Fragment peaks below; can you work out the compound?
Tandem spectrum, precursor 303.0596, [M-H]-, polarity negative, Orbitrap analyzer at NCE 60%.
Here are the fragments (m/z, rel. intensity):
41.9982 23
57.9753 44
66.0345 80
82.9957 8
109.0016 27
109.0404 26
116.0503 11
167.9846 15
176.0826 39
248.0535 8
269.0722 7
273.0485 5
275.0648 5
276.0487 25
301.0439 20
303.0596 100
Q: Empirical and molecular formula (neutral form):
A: C18H12N2OS
Q: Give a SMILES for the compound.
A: N#Cc1c(-c2cccs2)c2c([nH]c1=O)-c1ccccc1CC2
